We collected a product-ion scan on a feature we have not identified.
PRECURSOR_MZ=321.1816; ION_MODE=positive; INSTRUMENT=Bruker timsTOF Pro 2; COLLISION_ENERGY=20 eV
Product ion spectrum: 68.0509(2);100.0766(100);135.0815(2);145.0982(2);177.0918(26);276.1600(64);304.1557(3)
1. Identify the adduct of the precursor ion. [M+H]+
2. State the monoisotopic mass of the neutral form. 320.1736
3. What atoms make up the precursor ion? C17H25N2O4+
4. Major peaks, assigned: 276.1600 C16H22NO3+; 177.0918 C11H13O2+; 100.0766 C5H10NO+
5. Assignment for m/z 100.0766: C5H10NO+
6. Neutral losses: CH3NO (formamide (or NH3 + CO)) to 276.1600
7. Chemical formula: C17H24N2O4
8. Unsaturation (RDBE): 7
9. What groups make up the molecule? amide; methoxy; benzene ring; pyrrolidine
10. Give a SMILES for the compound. COC1CC(C(N)=O)N(C(=O)CCOc2ccc(C)c(C)c2)C1
11. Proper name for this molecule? (2S,4S)-1-[3-(3,4-dimethylphenoxy)propanoyl]-4-methoxypyrrolidine-2-carboxamide
